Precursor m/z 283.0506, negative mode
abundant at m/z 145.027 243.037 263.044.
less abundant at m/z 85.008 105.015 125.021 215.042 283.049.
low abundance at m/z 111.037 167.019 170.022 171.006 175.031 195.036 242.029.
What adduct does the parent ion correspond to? [M-H]-. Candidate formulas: C11H18Cl2O4 (-1.2 ppm), C13H8F4N2O (+2.1 ppm), C11H13FN4S2 (+4.6 ppm); 49 CHNOPSFCl formulas within 10 ppm. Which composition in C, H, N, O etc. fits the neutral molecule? C13H8F4N2O. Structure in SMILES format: O=C(Cc1cc(F)c(F)cc1F)Nc1ccncc1F. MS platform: Bruker timsTOF Pro 2. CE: stepped 20/40/60 eV. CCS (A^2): 156.3.
